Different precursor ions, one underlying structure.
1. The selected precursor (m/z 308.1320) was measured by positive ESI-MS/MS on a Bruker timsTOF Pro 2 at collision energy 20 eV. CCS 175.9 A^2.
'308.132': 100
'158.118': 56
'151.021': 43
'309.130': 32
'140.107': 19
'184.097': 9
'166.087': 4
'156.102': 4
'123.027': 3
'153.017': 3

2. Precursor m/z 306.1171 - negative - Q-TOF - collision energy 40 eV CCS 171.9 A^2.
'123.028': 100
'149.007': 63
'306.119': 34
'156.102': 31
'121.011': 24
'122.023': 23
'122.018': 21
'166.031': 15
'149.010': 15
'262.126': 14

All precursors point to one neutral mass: 307.1247 from 308.1320 as [M+H]+; 307.1244 from 306.1171 as [M-H]-.
1. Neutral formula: C16H21NO3S
2. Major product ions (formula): from the [M+H]+ precursor, 184.097 C9H14NO3+, 166.087 C9H12NO2+, 158.118 C8H16NO2+, 151.021 C8H7OS+, 140.107 C8H14NO+
3. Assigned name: rac-3-{1-[(1R,2R)-2-(thiophen-3-yl)cyclopropanecarbonyl]piperidin-4-yl}propanoic acid
4. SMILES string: C(CC(=O)O)C1CCN(C(=O)C2CC2c2ccsc2)CC1
